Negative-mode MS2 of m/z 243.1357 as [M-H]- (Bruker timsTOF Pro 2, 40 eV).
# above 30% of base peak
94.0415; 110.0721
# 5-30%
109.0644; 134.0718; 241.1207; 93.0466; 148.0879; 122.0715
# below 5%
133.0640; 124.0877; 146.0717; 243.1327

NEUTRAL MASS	244.1436
PRECURSOR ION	C12H15N6-
FRAGMENTS	110.0721 C5H8N3-; 109.0644 C5H7N3-; 94.0415 C4H4N3-
FORMULA	C12H16N6
RDBE	8
SMILES	CCc1nc2n(n1)CC(Nc1cnccn1)CC2
